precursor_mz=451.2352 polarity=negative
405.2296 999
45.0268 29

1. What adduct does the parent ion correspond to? [M+HCOO]-
2. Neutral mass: 406.2369
3. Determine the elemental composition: C24H30N4O2
4. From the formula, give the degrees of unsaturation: 12
5. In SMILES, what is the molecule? CCCCN(CCCNc1nc(C(=O)OCC)nc2ccccc12)c1ccccc1
6. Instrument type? Orbitrap ID-X
7. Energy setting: 20% (normalized)
